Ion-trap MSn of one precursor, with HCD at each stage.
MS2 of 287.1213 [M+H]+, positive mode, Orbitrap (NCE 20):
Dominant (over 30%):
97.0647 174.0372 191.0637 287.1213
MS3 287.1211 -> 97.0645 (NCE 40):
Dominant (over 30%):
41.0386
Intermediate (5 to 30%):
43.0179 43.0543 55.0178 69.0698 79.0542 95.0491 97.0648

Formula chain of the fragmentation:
C16H19N2OS+ -(C10H10N2S)-> C6H9O+
Identify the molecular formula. C16H18N2OS. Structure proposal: n1c(CNC(=O)C2CC2(C)C)csc1-c1ccccc1.
